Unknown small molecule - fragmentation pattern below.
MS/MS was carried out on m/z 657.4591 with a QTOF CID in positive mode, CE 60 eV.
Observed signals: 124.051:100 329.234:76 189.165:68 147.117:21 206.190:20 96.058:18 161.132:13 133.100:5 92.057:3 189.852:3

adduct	[2M+H]+
formula	C19H28N4O
groups	amide; benzene ring
smiles	CC(C)(C)c1ccc(C(C)(C)CNC(=O)CCc2nnc[nH]2)cc1
